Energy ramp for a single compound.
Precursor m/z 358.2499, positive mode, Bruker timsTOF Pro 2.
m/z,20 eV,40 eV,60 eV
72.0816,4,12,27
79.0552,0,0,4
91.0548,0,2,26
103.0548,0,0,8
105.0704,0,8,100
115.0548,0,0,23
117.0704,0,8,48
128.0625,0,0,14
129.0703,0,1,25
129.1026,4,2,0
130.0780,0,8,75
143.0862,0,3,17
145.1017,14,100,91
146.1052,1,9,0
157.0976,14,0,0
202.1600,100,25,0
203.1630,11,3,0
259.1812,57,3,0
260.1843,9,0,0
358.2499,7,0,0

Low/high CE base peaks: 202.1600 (C14H20N+) / 105.0704 (C8H9+).
adduct	[M+H]+
fragments	259.1812 C16H23N2O+; 202.1600 C14H20N+; 157.0976 C7H13N2O2+; 145.1017 C11H13+; 143.0862 C11H11+; 130.0780 C10H10+; 129.0703 C10H9+; 128.0625 C10H8+
formula	C21H31N3O2
smiles	Cc1ccccc1C1CC(N(C(=O)CNC(=O)C(N)C(C)C)C2CC2)C1
